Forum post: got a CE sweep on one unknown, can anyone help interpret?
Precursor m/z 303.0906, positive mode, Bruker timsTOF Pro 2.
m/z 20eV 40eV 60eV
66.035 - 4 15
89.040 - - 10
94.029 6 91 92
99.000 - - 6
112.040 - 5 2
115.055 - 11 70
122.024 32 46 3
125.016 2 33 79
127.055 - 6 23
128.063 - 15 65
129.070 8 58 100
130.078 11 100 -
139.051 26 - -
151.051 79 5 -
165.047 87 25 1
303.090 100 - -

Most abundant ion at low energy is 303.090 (C16H16ClN2O2+); at high energy it is 129.070 (C10H9+).
adduct	[M+H]+
formula	C16H15ClN2O2
smiles	O=C(c1cccc(=O)[nH]1)N1CCCC1c1ccccc1Cl
name	6-[2-(2-chlorophenyl)pyrrolidine-1-carbonyl]-1,2-dihydropyridin-2-one
